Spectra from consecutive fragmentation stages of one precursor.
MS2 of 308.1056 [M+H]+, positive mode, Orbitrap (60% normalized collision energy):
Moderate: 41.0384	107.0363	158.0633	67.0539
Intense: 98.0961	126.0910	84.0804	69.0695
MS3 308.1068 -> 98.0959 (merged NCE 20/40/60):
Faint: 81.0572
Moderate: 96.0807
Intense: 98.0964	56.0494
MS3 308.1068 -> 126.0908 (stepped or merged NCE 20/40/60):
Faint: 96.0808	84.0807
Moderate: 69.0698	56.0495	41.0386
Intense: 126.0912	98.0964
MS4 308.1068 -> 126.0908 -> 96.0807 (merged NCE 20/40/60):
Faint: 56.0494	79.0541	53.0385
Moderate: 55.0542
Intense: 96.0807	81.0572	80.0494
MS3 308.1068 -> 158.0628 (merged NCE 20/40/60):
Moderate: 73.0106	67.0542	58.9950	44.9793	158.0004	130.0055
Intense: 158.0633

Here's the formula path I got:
C14H18N3O3S+ -(C8H6N2O3S)-> C6H12N+
C14H18N3O3S+ -(C7H6N2O2S)-> C7H12NO+ -(CH2O)-> C6H10N+
C14H18N3O3S+ -(C7H6N2O2)-> C7H12NOS+
Formula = C14H17N3O3S
Smiles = Cc1occc1-c1nnc(SCC2CCCN(C)C2=O)o1
